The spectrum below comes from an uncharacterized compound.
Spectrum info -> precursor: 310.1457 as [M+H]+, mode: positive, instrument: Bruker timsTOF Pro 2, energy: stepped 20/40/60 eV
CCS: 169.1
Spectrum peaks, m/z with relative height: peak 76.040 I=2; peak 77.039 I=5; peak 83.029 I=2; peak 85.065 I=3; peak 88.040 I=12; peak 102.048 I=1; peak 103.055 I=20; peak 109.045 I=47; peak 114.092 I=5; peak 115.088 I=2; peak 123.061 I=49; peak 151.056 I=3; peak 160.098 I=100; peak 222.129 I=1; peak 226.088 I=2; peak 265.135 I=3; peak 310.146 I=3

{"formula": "C16H20FNO4", "smiles": "O=C(O)CN(C(=O)CCc1ccc(F)cc1)C1CCOCC1"}
